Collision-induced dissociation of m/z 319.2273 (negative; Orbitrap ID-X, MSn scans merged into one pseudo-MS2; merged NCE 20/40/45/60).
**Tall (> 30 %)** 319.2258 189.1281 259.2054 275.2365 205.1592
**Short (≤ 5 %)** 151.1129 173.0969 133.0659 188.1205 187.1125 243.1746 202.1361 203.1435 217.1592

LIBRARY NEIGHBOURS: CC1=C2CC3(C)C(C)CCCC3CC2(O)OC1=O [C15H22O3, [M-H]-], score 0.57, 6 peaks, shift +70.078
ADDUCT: [M-H]-
FORMULA: C20H32O3
FRAGMENTS: 275.2365 C19H31O-, 259.2054 C18H27O-, 205.1592 C14H21O-, 189.1281 C13H17O-, 173.0969 C12H13O-, 151.1129 C10H15O-
CLASS: Lipids and lipid-like molecules > Prenol lipids > Diterpenoids
NAME: 6-Oxocativic acid
SMILES: C1CC(C)(C)C2C(=O)C=C(C)C(CCC(C)CC(=O)O)C2(C)C1
